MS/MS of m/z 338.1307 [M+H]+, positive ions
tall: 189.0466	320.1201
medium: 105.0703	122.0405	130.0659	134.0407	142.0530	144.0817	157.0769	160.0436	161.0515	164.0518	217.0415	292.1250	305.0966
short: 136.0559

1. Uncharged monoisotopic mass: 337.1227
2. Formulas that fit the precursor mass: C8H21F2N5O5S (+0.8 ppm), C19H16FN3O2 (+2.3 ppm), C9H14F3N9O2 (+3.5 ppm), C14H14F3N7 (-8.5 ppm), C24H16FN (-9.7 ppm); 63 CHNOPSFCl formulas within 10 ppm
3. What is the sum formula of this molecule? C19H16FN3O2
4. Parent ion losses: H2O (water) to 320.1201
5. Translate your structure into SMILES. c1(C)cccc(C)c1NC(=O)c1nn(-c2ccc(F)cc2)ccc1=O
6. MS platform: Bruker timsTOF Pro 2
7. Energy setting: 40 eV
8. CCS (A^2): 181.6
